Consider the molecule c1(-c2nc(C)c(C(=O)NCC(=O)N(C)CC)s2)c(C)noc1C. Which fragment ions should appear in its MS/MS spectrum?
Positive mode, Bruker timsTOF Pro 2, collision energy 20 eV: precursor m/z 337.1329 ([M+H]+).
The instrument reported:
30-100%:
337.1334 [C15H21N4O3S+] / 278.0599 [C12H12N3O3S+] / 250.0652 [C11H12N3O2S+] / 221.0387 [C10H9N2O2S+]
Collision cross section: 186.3
